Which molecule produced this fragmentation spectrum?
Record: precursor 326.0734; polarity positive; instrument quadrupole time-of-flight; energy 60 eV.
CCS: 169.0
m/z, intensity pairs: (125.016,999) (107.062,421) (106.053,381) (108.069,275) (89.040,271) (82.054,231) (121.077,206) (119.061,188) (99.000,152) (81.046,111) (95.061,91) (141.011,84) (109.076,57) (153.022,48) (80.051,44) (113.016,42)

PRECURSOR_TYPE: [M+H]+. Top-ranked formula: C14H16ClN3O2S. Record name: 2-[1-(2-chloro-4-methylbenzenesulfonyl)pyrrolidin-2-yl]-1H-imidazole. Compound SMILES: Cc1ccc(S(=O)(=O)N2CCCC2c2ncc[nH]2)c(Cl)c1.
